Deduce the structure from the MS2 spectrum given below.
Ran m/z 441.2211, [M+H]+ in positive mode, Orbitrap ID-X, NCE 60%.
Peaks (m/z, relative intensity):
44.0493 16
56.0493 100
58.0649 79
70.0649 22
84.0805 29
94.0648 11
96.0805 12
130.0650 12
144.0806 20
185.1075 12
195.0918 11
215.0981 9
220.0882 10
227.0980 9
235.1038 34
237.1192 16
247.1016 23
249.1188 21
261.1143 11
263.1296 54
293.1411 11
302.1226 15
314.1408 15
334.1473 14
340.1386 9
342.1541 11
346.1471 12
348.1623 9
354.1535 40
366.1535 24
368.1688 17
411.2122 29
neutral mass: 440.2136
precursor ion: C23H27F2N6O+
fragments: 263.1296 C16H15N4+, 58.0649 C3H8N+, 56.0493 C3H6N+
diagnostic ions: 84.0805 = tetrahydropyridinium (piperidine type); 70.0649 = pyrrolinium (proline/pyrrolidine immonium)
formula: C23H26F2N6O
rdbe: 13
class: Organonitrogen compounds / Amines
groups: tertiary amine, aniline nitrogen, nitrile, pyridine, piperidine, pyrrolidine
smiles: N#Cc1ccnc(Nc2cc(C3CCN(C4COC4)CC3)cc(N3CCC(F)(F)C3)n2)c1
